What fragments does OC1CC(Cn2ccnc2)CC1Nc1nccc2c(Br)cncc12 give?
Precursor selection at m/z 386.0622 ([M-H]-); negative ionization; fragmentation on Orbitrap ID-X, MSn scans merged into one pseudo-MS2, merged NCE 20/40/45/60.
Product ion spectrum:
Big peaks [above 30% of base peak]: 67.0298, 78.9188, 221.9673, 386.0617. Mid-size peaks [5-30%]: 83.0499. Small peaks [below 5%]: 182.0724.
